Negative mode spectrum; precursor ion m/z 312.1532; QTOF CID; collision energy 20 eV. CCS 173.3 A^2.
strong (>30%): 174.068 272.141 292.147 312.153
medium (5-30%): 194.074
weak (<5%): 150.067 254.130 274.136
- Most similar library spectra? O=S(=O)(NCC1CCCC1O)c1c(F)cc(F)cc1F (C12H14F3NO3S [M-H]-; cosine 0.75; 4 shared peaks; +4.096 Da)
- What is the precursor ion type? [M-H]-
- Formula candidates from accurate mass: C15H21F2N3O2 (+0.9 ppm), C9H23N5O7 (+2.3 ppm), C12H22F3N3O3 (-2.7 ppm), C13H29ClNO3P (+10.0 ppm); 27 CHNOPSFCl formulas within 10 ppm
- Chemical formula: C15H21F2N3O2
- Assign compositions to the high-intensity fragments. 292.147 C15H19FN3O2-, 272.141 C15H18N3O2-, 174.068 C9H8N3O-
- Can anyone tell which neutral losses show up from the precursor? FH (hydrogen fluoride) to 292.147
- Deduced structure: O=C(NCC(F)(F)C1(O)CCCCC1)c1n[nH]c2c1CCC2
